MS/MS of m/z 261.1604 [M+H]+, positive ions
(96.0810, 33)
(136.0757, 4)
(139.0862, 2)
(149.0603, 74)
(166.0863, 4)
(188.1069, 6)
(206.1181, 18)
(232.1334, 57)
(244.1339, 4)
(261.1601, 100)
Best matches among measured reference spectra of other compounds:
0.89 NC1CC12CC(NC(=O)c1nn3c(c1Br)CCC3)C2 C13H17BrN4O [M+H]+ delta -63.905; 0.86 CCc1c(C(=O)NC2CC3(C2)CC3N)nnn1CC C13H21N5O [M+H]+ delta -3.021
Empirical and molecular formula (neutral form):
C15H20N2O2
Proposed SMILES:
NC1CC12CC(NC(=O)c1cc3c(o1)CCCC3)C2
Instrument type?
Bruker timsTOF Pro 2
CE:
20 eV
Collision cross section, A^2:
167.8
